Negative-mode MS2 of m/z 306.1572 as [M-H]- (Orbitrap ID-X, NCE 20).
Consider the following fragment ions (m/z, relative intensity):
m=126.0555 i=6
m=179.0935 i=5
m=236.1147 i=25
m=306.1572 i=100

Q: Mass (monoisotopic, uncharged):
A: 307.1644
Q: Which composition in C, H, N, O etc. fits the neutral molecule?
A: C14H21N5O3
Q: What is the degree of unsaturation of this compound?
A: 7
Q: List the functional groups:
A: amide, morpholine, pyrimidine
Q: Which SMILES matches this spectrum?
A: CCCC(=O)NCC(=O)Nc1cnc(N2CCOCC2)nc1
